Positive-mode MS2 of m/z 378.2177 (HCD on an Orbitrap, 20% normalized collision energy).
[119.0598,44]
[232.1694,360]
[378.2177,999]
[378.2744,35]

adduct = [M+H]+
candidate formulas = C23H27N3O2 (+0.3 ppm), C13H25F2N9O2 (+1.3 ppm), C17H33Cl2N5 (-2.3 ppm), C18H28ClN7 (+2.5 ppm); 23 CHNOPSFCl formulas within 5 ppm
formula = C23H27N3O2
fragments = 232.1694 C15H22NO+, 119.0598 C7H7N2+
groups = amide; alcohol; benzene ring; imidazole
smiles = O=C(NC1CCCCCC1CO)C(c1ccccc1)n1cnc2ccccc21
